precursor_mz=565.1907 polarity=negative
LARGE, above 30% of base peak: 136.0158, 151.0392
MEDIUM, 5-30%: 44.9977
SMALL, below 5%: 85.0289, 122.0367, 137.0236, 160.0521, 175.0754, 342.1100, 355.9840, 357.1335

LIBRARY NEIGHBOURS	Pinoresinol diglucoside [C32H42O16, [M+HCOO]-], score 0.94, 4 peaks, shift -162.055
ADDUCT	[M+HCOO]-
CANDIDATE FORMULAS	C20H37ClO13 (+0.4 ppm), C23H29F5N4O2S (-1.2 ppm), C14H32F4N6O8S (-2.6 ppm), C26H32O11 (-3.8 ppm), C17H34FN4O11P (-4.0 ppm); 211 CHNOPSFCl formulas within 5 ppm
FORMULA	C26H32O11
PRECURSOR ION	C27H33O13-
GROUPS	phenol; alcohol; methoxy; glycoside; benzene ring
SMILES	COc1cc(C2OCC3C(c4ccc(OC5OC(CO)C(O)C(O)C5O)c(OC)c4)OCC23)ccc1O
NAME	Epipinoresinol-4'-O-|A-D-glucoside
INSTRUMENT	Orbitrap ID-X
COLLISION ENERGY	60% (normalized)
